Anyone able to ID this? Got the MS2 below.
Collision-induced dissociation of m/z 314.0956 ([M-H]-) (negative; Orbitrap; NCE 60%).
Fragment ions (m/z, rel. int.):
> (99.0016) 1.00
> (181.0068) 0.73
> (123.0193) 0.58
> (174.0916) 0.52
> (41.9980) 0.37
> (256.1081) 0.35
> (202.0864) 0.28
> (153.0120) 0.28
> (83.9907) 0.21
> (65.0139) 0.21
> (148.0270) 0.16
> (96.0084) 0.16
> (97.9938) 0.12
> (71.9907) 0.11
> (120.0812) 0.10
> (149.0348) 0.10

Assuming [M-H]-, what neutral mass results? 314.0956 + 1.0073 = 315.1029 Da.
Of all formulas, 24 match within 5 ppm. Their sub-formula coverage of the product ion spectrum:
C15H19ClFNO3 -2.8 ppm, 67%
C9H22N3O5PS +3.5 ppm, 65%
C16H17N3O2S -4.0 ppm, 100%
C8H19ClFN7OS -4.9 ppm, 62%
Fragment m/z 123.0193 (C5H3N2O2-) is derivable from C16H17N3O2S only; C15H19ClFNO3 lacks the atoms for it.
Most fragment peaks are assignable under C16H17N3O2S, so it is kept (-4.0 ppm, RDBE 10).
Fragment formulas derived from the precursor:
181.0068 C7H5N2O2S-, loss of C9H11N
174.0916 C11H12NO-, loss of C5H4N2OS
123.0193 C5H3N2O2-, loss of C11H13NS
99.0016 C3H3N2S-, loss of C13H13NO2
41.9980 CNO-, loss of C15H16N2OS; cyanate
The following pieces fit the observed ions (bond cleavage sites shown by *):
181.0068 *C(=O)CC(*)C(=O)Nc1nccs1
123.0193 *NC(=O)C1CC(=O)N(*)C1
99.0016 *Nc1nccs1
So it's Cc1cc(C)cc(N2CC(C(=O)Nc3nccs3)CC2=O)c1, which fits C16H17N3O2S.
